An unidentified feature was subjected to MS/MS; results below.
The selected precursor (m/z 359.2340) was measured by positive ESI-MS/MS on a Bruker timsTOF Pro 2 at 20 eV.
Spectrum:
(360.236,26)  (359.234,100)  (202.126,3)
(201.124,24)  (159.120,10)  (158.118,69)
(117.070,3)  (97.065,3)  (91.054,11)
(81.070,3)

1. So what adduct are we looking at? [M+H]+
2. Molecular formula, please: C21H30N2O3
3. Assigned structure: O=C(NC(CC1CCC1)c1ccccc1)N1CCOC2(CCOCC2)C1
